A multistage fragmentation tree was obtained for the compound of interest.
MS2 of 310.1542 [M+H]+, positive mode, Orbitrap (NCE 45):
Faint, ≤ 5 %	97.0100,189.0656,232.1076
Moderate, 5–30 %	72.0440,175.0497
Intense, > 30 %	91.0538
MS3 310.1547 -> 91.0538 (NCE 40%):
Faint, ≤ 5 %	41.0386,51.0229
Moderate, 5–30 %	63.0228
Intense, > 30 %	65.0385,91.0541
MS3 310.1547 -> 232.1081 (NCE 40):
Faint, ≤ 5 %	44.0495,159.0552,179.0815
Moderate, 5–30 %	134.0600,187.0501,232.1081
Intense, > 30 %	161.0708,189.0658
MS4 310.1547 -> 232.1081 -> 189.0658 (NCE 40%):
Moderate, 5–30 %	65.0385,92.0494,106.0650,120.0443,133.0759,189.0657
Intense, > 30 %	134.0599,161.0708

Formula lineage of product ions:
C18H20N3O2+ -(C11H13N3O2)-> C7H7+
C18H20N3O2+ -(C6H6)-> C12H14N3O2+ -(C2H5N)-> C10H9N2O2+
Give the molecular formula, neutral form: C18H19N3O2. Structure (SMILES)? Cc1nc2c(O)cc(C(=O)N(C)C)cc2n1Cc1ccccc1.
